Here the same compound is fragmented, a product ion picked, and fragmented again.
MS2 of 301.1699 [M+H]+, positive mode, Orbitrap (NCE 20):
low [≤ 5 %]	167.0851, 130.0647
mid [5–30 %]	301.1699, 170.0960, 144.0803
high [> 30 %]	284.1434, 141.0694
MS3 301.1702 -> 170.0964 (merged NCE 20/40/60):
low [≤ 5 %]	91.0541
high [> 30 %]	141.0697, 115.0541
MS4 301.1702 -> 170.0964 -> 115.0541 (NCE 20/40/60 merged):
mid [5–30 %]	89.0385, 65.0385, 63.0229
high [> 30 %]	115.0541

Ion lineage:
C21H21N2+ -(C9H9N)-> C12H12N+ -(C3H5N)-> C9H7+
Formula	C21H20N2
Smiles	c1ccc2c(CNCCc3c[nH]c4ccccc34)cccc2c1
